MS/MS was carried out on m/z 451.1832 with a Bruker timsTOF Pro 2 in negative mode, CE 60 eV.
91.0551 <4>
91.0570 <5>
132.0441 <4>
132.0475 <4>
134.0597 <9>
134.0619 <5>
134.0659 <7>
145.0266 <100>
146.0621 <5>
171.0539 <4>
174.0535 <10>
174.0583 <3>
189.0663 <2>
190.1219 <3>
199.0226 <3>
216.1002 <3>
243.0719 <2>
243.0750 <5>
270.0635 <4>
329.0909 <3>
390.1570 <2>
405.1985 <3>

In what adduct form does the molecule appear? [M+HCOO]-. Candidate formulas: C12H32ClN6O5P (-2.5 ppm), C22H25F3N2O2 (-4.5 ppm), C15H28ClFN8S (+4.9 ppm), C15H22N10O4 (+6.0 ppm), C11H26F3N8O3P (+8.0 ppm); 124 CHNOPSFCl formulas within 10 ppm. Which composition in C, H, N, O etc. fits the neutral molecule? C22H25F3N2O2. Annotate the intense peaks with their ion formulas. 243.0750 C11H10F3N2O-, 174.0535 C8H7F3N-, 145.0266 C7H4F3-, 134.0597 C8H8NO-, 132.0441 C8H6NO-. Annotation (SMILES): C(C)(C)C(NC(=O)c1ccccc1C)C(=O)NC(C)c1cccc(C(F)(F)F)c1.
